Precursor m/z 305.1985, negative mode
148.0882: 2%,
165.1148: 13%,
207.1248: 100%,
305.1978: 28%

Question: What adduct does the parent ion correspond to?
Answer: [M-H]-
Question: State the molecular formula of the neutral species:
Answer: C16H26N4O2
Question: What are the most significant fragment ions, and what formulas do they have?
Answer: 207.1248 C10H15N4O-; 165.1148 C8H13N4-
Question: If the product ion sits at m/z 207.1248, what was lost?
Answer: C6H10O
Question: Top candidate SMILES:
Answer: Cc1nc(C2CCCCN2C(=O)CC2(O)CCCCC2)n[nH]1
Question: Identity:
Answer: 2-(1-hydroxycyclohexyl)-1-[2-(5-methyl-1H-1,2,4-triazol-3-yl)piperidin-1-yl]ethan-1-one
Question: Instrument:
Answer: Bruker timsTOF Pro 2
Question: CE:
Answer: 20 eV
Question: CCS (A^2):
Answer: 175.9
